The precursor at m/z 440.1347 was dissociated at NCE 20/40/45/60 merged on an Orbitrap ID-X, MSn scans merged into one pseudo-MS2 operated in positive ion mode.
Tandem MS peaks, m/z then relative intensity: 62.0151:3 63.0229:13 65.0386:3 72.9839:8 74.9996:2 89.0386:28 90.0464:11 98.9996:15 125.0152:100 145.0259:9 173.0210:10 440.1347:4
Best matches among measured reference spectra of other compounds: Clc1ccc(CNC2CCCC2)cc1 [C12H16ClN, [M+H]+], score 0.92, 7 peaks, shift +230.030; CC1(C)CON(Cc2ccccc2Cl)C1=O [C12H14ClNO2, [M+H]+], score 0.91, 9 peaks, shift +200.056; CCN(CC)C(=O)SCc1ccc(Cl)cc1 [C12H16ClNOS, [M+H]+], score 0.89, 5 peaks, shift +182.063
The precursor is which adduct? [M+H]+
Monoisotopic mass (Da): 439.1274
Which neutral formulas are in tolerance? C21H21ClF3N3O2 (0.0 ppm), C13H30NO11PS (-0.7 ppm), C16H33Cl2FNO3PS (-1.3 ppm), C16H19ClFN9O3 (-2.1 ppm), C14H32ClFN3O3PS2 (-4.8 ppm); 116 CHNOPSFCl formulas within 5 ppm
Formula: C21H21ClF3N3O2
Q: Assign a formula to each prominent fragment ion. 173.0210 C8H4F3O+, 145.0259 C7H4F3+, 125.0152 C7H6Cl+, 89.0386 C7H5+, 63.0229 C5H3+
rdbe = 11
Candidate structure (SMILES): O=C(CNC(=O)c1cccc(C(F)(F)F)c1)NC1CCN(Cc2ccc(Cl)cc2)C1
What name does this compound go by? CCR2 antagonist 4
